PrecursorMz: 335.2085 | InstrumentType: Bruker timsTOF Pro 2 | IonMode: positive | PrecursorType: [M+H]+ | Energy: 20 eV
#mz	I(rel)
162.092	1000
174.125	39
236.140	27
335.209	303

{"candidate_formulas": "C14H27FN4O4 (-1.2 ppm), C17H26N4O3 (+2.2 ppm), C15H28F2N4S (+2.8 ppm), C11H27N8O2P (+5.3 ppm), C10H23FN10O2 (+6.8 ppm); 20 CHNOPSFCl formulas within 10 ppm", "formula": "C17H26N4O3", "fragments": "174.125 C7H16N3O2+, 162.092 C10H12NO+", "smiles": "CC(C)C(N)C(=O)NCC(=O)NC1CCCOC1c1ccncc1", "name": "(2S)-2-amino-3-methyl-N-({[(2R,3S)-2-(pyridin-4-yl)oxan-3-yl]carbamoyl}methyl)butanamide"}
